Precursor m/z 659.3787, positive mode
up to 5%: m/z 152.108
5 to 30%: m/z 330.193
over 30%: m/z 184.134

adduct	[2M+H]+
neutral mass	329.1852
formula	C17H23N5O2
rdbe	9
smiles	COC(=O)C1CCC(NC(C)c2nnnn2-c2ccccc2)CC1
instrument	Bruker timsTOF Pro 2
collision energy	40 eV
ccs	248.8
